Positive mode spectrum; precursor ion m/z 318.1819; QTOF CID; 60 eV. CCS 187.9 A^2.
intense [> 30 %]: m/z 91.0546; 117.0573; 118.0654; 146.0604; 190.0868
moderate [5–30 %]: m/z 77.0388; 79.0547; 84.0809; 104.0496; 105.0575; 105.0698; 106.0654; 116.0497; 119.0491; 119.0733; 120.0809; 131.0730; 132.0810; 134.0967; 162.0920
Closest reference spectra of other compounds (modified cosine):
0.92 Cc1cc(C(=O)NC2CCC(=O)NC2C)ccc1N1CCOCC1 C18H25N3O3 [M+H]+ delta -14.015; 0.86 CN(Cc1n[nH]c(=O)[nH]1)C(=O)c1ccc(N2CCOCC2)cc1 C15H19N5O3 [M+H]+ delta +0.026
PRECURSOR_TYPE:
[M+H]+
Which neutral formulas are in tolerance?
C12H26F3N3OS (-0.8 ppm), C9H25ClFN7O2 (+1.2 ppm), C17H23N3O3 (+2.2 ppm), C14H27ClF3NO (+4.1 ppm), C17H23F4N (-6.4 ppm); 22 CHNOPSFCl formulas within 10 ppm
State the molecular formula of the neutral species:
C17H23N3O3
Which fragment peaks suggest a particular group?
77.0388 = phenyl
Can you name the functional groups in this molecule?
amide, lactam, aniline nitrogen, benzene ring, morpholine
Any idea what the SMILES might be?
C1CCC(NC(=O)c2ccc(N3CCOCC3)cc2)C(=O)NC1
Which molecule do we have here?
4-(morpholin-4-yl)-N-(2-oxoazepan-3-yl)benzamide
